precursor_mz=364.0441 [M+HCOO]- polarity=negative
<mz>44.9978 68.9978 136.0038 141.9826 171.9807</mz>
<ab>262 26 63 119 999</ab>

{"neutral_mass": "319.0459", "formula": "C12H14ClNO7", "fragments": "171.9807 C6H3ClNO3-, 141.9826 C6H3ClO2-, 44.9978 CHO2-", "smiles": "CC1OC(Oc2ccc([N+](=O)[O-])cc2Cl)C(O)C(O)C1O", "instrument": "Orbitrap ID-X", "collision_energy": "NCE 60%"}
